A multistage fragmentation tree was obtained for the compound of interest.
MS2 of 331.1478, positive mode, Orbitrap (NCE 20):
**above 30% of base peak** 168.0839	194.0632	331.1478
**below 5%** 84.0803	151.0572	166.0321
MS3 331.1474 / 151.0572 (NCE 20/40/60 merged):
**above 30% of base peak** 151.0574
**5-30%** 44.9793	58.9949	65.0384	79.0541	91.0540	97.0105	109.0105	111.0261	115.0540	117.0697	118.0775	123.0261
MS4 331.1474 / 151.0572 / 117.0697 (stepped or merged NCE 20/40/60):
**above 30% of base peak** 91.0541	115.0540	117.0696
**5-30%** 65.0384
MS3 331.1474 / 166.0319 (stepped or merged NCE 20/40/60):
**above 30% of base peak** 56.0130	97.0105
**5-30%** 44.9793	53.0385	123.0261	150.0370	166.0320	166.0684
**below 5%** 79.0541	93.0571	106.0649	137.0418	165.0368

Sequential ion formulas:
C18H23N2O2S+, minus C9H12N2O2 gives C9H11S+, minus H2S gives C9H9+
C18H23N2O2S+, minus C10H15NO gives C8H8NOS+
Adduct: [M+H]+
Formula: C18H22N2O2S
Smiles: CCOc1ccc(NC(=O)N2CCC(c3cccs3)CC2)cc1
